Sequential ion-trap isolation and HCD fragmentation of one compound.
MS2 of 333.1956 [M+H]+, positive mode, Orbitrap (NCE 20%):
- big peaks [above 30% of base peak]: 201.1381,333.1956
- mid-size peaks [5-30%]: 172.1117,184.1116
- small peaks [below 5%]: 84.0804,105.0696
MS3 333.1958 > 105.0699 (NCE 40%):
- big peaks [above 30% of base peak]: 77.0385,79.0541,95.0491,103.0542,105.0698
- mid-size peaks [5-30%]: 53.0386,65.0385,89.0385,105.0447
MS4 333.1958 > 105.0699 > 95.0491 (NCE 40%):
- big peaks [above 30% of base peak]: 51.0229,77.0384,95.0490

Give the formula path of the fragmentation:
C22H25N2O+ -(C14H16N2O)-> C8H9+
Neutral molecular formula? C22H24N2O. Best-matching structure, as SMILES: CCn1cc2c3c(cccc31)CN(C(=O)Cc1ccccc1C)CC2. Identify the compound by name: 1-(1-ETHYL-1,3,4,6-TETRAHYDRO-5H-AZEPINO[5,4,3-CD]INDOL-5-YL)-2-(2-METHYLPHENYL)-1-ETHANONE.
